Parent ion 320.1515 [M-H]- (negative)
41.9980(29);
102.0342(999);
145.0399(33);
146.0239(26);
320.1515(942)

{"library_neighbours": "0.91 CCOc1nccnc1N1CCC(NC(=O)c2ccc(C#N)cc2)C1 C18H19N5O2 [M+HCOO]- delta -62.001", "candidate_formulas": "C14H24FNO6 (0.0 ppm), C18H19N5O (-0.6 ppm), C15H28FNOS2 (-2.7 ppm), C15H20FN5O2 (-4.1 ppm); 12 CHNOPSFCl formulas within 5 ppm", "formula": "C18H19N5O", "fragments": "102.0342 C7H4N-", "diagnostic_ions": "41.9980 = cyanate", "smiles": "N#Cc1ccc(C(=O)NCC2CCN(c3ncccn3)CC2)cc1", "instrument": "Orbitrap ID-X", "collision_energy": "NCE 20/45/60 merged"}
